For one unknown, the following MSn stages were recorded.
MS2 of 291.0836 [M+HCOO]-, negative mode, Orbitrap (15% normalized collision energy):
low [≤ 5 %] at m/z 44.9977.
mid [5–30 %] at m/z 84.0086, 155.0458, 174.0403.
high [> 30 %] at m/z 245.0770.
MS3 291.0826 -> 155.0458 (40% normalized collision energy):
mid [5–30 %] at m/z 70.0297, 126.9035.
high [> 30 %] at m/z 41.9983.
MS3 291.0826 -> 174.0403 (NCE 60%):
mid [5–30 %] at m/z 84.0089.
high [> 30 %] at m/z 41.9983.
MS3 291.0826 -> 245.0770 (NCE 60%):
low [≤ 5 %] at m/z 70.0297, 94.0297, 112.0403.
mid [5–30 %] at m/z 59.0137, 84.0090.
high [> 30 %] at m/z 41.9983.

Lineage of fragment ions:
C10H15N2O8- -(C4H8O5)-> C6H7N2O3-
C10H15N2O8- -(C4H7NO3)-> C6H8NO5-
C10H15N2O8- -(CH2O2)-> C9H13N2O6-
FORMULA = C9H14N2O6
CLASS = Carbohydrates and carbohydrate conjugates
SMILES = O=C1CCN(C2OC(CO)C(O)C2O)C(=O)N1
NAME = 5,6-Dihydrouridine
